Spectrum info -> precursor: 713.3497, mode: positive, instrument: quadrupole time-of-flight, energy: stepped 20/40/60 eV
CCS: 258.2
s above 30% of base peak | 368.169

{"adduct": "[2M+Na]+", "formula": "C17H23N5O3", "fragments": "368.169 C17H23N5NaO3+"}
